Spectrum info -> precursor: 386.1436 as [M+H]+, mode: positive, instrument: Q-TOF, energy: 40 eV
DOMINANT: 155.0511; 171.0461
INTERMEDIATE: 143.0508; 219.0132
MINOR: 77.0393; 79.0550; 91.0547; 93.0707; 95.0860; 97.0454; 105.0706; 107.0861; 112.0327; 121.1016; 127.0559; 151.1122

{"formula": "C18H24FNO5S", "smiles": "COc1cc(F)c(S(=O)(=O)N2CC3(CCOCC3)C2C2CC2)cc1OC"}
